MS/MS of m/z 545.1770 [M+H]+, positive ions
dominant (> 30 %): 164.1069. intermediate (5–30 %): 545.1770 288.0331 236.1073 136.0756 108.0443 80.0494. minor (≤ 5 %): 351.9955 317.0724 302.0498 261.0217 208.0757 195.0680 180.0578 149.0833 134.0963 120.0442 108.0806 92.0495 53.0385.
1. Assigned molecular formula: C27H33N2O6S2+
2. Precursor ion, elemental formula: C27H33N2O6S2+
3. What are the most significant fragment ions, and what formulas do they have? 80.0494 C5H6N+
4. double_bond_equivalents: 13
5. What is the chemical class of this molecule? Diphenylmethanes
6. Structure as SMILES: CCN(CC)c1ccc(C(=C2C=CC(=[N+](CC)CC)C=C2)c2cc(S(=O)(=O)O)ccc2S(=O)(=O)O)cc1
7. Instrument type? Orbitrap ID-X, MSn scans merged into one pseudo-MS2
8. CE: NCE 15/20/40/45/60 merged
